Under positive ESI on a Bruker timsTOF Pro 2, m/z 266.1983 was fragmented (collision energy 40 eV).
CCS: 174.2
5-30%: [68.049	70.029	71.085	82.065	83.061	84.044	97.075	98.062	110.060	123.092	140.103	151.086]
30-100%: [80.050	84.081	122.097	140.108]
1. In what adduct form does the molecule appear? [M+H]+
2. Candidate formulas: C10H24FN5O2 (-1.4 ppm), C13H23N5O (+2.9 ppm), C11H28N3O2P (-3.4 ppm), C12H27NO5 (+7.9 ppm), C10H27N5OS (-9.8 ppm); 6 CHNOPSFCl formulas within 10 ppm
3. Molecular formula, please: C13H23N5O
4. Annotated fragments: 110.060 C6H8NO+, 84.081 C5H10N+, 84.044 C4H6NO+, 83.061 C4H7N2+, 82.065 C5H8N+, 80.050 C5H6N+, 70.029 C3H4NO+, 68.049 C4H6N+
5. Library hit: 3-methyl-1-[1-(3-methylbutyl)-1H-1,2,3-triazole-4-carbonyl]piperazine
6. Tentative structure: n1nc(C(=O)N2CCNC(C)C2)cn1CCC(C)C
